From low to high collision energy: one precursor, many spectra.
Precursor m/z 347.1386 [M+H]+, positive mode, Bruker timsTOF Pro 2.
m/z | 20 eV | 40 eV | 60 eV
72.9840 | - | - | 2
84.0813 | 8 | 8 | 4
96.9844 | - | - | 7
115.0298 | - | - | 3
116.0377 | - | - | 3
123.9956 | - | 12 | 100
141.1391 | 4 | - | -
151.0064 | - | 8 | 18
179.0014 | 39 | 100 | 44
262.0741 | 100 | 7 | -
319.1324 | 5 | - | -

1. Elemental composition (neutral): C16H19ClN6O
2. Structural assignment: Clc1cc(-n2cnnn2)ccc1C(=O)N(CC1CCCN1)C1CC1
3. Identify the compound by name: 2-chloro-N-cyclopropyl-N-[(pyrrolidin-2-yl)methyl]-4-(1H-1,2,3,4-tetrazol-1-yl)benzamide
